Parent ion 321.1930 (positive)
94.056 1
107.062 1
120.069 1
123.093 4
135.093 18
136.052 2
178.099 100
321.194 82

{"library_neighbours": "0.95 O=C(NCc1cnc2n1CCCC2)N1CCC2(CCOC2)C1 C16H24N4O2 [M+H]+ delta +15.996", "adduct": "[M+H]+", "neutral_mass": "320.1848", "formula": "C16H24N4O3", "fragments": "178.099 C9H12N3O+, 135.093 C8H11N2+, 123.093 C7H11N2+", "name": "N-({5H,6H,7H,8H-imidazo[1,2-a]pyridin-3-yl}methyl)-2,6-dioxa-9-azaspiro[4.5]decane-9-carboxamide", "smiles": "O=C(NCc1cnc2n1CCCC2)N1CCOC2(CCOC2)C1", "instrument": "Bruker timsTOF Pro 2", "collision_energy": "stepped 20/40/60 eV", "ccs": "176.0"}
